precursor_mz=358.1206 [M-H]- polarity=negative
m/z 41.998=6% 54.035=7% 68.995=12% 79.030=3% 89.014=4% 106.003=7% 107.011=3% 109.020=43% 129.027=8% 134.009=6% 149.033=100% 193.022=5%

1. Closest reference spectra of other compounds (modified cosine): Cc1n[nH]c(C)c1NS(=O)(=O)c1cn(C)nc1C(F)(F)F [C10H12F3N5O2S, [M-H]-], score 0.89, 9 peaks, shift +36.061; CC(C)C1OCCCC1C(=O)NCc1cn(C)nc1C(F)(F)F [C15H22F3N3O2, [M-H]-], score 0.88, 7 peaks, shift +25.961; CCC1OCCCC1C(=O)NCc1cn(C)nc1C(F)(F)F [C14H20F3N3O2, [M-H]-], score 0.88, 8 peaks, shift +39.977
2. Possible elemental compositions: C16H20F3N3OS (-0.1 ppm), C13H18F5N3O3 (+2.9 ppm), C11H15F2N9O3 (+3.6 ppm), C16H18ClN7O (+4.8 ppm); 44 CHNOPSFCl formulas within 5 ppm
3. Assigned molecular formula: C16H20F3N3OS
4. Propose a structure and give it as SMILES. c1cc(NC(=O)c2cn(C)nc2C(F)(F)F)c(C(C)CC(C)C)s1
5. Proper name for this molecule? Penthiopyrad
6. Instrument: Orbitrap ID-X
7. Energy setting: NCE 60%
